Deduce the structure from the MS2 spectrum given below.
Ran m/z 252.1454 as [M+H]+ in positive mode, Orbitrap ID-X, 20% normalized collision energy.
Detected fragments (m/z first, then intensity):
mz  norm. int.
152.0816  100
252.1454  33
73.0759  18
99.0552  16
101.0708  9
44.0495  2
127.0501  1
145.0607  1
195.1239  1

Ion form [M+H]+; neutral M computed as 252.1454 - 1.0073 = 251.1381.
Neutral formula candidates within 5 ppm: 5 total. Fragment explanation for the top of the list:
C11H17N5O2 -0.4 ppm, 99%
C11H25NOS2 +1.5 ppm, 2%
C6H18ClN9 +3.0 ppm, 82%
C8H18FN5O3 -5.0 ppm, 31%
m/z 99.0552 cannot arise from C6H18ClN9, but from C11H17N5O2 it is readily C4H7N2O+.
Taking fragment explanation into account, C11H17N5O2 ranks highest (-0.4 ppm; RDBE 6).
Fragment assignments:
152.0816 C7H10N3O+, loss of C4H8N2O
101.0708 C4H9N2O+, loss of C7H9N3O
99.0552 C4H7N2O+, loss of C7H11N3O
73.0759 C3H9N2+, loss of C8H9N3O2
Fragment-to-structure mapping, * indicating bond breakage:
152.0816 *C(=O)Nc1cn(C)nc1CC
101.0708 *N1CCNC(=O)C1
99.0552 *N1CCNC(=O)C1
Structure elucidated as CCc1nn(C)cc1NC(=O)N1CCNC(=O)C1; its formula is C11H17N5O2.
